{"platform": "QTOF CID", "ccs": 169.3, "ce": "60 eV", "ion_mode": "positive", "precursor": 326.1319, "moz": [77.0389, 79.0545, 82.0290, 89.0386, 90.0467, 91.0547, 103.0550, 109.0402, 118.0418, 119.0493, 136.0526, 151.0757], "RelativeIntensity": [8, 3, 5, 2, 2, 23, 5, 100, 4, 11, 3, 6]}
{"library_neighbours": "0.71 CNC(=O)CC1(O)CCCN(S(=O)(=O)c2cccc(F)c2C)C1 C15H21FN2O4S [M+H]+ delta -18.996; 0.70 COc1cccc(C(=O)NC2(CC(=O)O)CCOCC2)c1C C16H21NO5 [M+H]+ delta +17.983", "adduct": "[M+H]+", "formula": "C15H17F2N3O3", "fragments": "151.0757 C9H11O2+; 119.0493 C8H7O+; 91.0547 C7H7+; 79.0545 C6H7+; 77.0389 C6H5+", "diagnostic_ions": "91.0547 = benzyl/tropylium, 77.0389 = phenyl", "smiles": "COc1cc(CCNC(=O)c2cnn(C)c2)ccc1OC(F)F", "name": "N-{2-[4-(difluoromethoxy)-3-methoxyphenyl]ethyl}-1-methyl-1H-pyrazole-4-carboxamide"}
